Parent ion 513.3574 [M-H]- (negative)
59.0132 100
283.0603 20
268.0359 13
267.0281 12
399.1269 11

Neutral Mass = 514.3658
Formula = C32H50O5
Fragments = 59.0132 C2H3O2-
Diagnostic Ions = 59.0132 = acetate or sugar cross-ring ion
Rdbe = 8
Class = Lipids and lipid-like molecules > Prenol lipids
Smiles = C(C)(=O)OC1CCC2(C)C(CCC3(C)C2C(O)C=C2C4C(C)C(C)CCC4(C)CCC23C)C1(C)C(=O)O
Name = 3-O-acetyl-11-hydroxy-beta-boswellic acid
Instrument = Orbitrap ID-X
Collision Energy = stepped or merged NCE 20/30/60
